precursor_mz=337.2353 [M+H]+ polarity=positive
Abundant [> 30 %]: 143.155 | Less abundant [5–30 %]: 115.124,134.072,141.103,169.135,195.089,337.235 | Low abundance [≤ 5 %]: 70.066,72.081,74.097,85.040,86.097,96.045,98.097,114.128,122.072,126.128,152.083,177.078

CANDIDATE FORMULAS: C16H28N6O2 (+1.9 ppm), C14H33N4O3P (-3.0 ppm), C11H29ClN10 (+4.5 ppm), C11H26F2N10 (-8.8 ppm); 20 CHNOPSFCl formulas within 10 ppm
FORMULA: C16H28N6O2
SMILES: CCN(CC)C1CCN(C(=O)NCc2nnc(C3CCCO3)[nH]2)C1
INSTRUMENT: Bruker timsTOF Pro 2
COLLISION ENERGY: 20/40/60 eV combined
CCS: 181.2
